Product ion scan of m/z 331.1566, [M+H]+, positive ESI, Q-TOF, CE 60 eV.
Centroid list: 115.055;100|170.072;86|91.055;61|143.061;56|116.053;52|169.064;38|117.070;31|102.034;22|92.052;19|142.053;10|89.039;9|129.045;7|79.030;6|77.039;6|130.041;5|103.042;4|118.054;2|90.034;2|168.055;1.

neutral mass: 330.1481
fragments: 170.072 C10H8N3+; 115.055 C9H7+; 91.055 C7H7+
diagnostic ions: 91.055 = benzyl/tropylium; 77.039 = phenyl
formula: C20H18N4O
smiles: O=C(NCC1Cc2ccccc21)c1cccc(Nc2cnccn2)c1
